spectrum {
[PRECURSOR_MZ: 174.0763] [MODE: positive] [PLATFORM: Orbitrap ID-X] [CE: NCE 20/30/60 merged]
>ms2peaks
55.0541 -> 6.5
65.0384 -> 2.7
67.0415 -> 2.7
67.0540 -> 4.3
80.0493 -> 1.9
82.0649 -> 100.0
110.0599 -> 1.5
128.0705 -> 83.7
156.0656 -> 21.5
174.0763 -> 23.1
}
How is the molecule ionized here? [M+H]+. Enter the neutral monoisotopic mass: 173.0688. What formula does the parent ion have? C7H12NO4+. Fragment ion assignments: 156.0656 C7H10NO3+, 128.0705 C6H10NO2+, 82.0649 C5H8N+. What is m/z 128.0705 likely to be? C6H10NO2+. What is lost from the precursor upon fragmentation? H2O (water) to 156.0656; CH2O2 (formic acid (or H2O + CO)) to 128.0705. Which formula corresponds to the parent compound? C7H11NO4. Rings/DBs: 3. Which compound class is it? Carboxylic acids and derivatives / Amino acids, peptides, and analogues. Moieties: carboxylic acid, primary amine. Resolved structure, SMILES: NC1(C(=O)O)CCC(C(=O)O)C1. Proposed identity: trans-ACPD.
